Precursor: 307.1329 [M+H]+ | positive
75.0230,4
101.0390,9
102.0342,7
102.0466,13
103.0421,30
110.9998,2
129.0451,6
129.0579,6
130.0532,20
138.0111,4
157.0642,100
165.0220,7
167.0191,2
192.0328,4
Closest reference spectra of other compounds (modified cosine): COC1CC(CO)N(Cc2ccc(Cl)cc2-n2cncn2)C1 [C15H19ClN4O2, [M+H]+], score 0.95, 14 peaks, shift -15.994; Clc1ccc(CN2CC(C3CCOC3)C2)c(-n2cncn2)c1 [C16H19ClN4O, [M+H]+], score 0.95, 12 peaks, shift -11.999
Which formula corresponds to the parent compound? C15H19ClN4O
Which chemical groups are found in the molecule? tertiary amine, benzene ring, aryl chloride
Annotated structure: CC1COCCN(Cc2ccc(Cl)cc2-n2cncn2)C1
Annotated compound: 4-{[4-chloro-2-(1H-1,2,4-triazol-1-yl)phenyl]methyl}-6-methyl-1,4-oxazepane
Which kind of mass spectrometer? Bruker timsTOF Pro 2
CE: 60 eV
Collision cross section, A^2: 167.2
